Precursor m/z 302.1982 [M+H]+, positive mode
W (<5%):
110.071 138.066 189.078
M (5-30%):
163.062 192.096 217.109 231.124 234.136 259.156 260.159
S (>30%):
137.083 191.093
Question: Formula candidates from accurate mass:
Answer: C8H25ClFN9 (+1.2 ppm), C13H24FN5O2 (-1.6 ppm), C16H23N5O (+2.2 ppm); 10 CHNOPSFCl formulas within 10 ppm
Question: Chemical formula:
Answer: C16H23N5O
Question: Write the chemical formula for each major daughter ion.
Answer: 259.156 C14H19N4O+; 191.093 C9H11N4O+; 137.083 C6H9N4+
Question: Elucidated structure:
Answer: O=C(Nc1cnc(N2CCNCC2)nc1)C1CCC12CCC2
Question: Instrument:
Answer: Bruker timsTOF Pro 2
Question: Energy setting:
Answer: 40 eV
Question: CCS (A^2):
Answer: 181.3
